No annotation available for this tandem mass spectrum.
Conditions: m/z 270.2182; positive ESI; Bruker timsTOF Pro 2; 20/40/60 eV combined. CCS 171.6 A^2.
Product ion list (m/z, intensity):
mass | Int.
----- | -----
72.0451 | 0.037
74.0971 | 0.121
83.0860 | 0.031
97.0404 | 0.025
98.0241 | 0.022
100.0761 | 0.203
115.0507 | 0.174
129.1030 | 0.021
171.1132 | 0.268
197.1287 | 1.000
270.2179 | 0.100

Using [M+H]+, the arithmetic 270.2182 - 1.0073 gives 269.2109 Da for M.
Candidates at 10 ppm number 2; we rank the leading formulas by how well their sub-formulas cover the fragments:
C14H27N3O2 +2.2 ppm, 100%
C7H24FN9O +7.9 ppm, 73%
Consensus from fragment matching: C14H27N3O2 (+2.2 ppm error, RDBE 3).
Given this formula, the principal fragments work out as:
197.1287 C10H17N2O2+, loss of diethylamine (C4H11N)
171.1132 C8H15N2O2+, loss of C6H13N
115.0507 C4H7N2O2+, loss of C10H21N
100.0761 C5H10NO+, loss of C9H18N2O
83.0860 C6H11+, loss of C8H17N3O2
74.0971 C4H12N+, loss of C10H16N2O2
72.0451 C3H6NO+, loss of C11H22N2O
Conclusion: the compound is CCN(CC)C(=O)NCCC(=O)NC1CCCCC1, formula C14H27N3O2.
